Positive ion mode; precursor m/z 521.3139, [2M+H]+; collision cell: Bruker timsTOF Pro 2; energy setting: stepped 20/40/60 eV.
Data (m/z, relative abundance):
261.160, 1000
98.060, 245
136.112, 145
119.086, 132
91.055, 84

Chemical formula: C15H20N2O2. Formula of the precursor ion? C30H41N4O4+. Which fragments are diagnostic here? 91.055 = benzyl/tropylium. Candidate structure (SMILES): C(=O)(NCC(C)c1ccccc1)C1CCCC(=O)N1.
